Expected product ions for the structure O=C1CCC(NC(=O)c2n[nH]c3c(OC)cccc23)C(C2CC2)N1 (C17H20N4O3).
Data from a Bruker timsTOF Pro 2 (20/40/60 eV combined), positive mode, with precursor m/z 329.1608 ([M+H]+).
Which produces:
over 30% | 175.051,138.092
5 to 30% | 329.162,312.135,192.077,160.027,120.045,110.097,104.026,93.070,92.050,77.039
up to 5% | 311.151,121.065,119.060,90.034
CCS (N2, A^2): 184.8
